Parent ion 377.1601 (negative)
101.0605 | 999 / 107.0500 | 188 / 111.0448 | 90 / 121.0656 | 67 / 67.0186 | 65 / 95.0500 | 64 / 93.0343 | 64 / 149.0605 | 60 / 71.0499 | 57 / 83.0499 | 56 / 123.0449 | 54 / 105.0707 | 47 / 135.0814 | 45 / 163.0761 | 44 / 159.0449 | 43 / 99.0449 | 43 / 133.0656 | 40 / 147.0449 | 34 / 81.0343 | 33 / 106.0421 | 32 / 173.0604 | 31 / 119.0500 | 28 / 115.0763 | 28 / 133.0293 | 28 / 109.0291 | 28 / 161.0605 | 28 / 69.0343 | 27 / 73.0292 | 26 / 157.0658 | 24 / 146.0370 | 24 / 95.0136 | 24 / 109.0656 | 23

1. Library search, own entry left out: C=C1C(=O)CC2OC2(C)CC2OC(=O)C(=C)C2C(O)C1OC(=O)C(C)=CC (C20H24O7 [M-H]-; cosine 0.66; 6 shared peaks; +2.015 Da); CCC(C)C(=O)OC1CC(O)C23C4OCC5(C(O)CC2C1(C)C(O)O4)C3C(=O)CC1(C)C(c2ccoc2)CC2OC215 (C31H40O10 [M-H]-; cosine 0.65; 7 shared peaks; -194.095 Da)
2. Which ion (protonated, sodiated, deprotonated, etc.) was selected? [M-H]-
3. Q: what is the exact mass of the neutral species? 378.1679
4. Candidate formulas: C21H25ClF2N2 (-0.1 ppm), C20H26O7 (-1.3 ppm), C10H28Cl2N8O3 (+3.3 ppm), C15H29F3O5S (-3.7 ppm); 44 CHNOPSFCl formulas within 5 ppm
5. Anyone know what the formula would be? C20H26O7
6. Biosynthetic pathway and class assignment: Terpenoids / Sesquiterpenoids
7. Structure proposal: C=C1C(=O)OC2C1CC(=O)C(C)C(O)(C(=O)C=CC)C2OC(=O)C(C)CC
8. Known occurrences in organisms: Ratibida columnifera
9. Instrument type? Orbitrap ID-X
10. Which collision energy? NCE 60
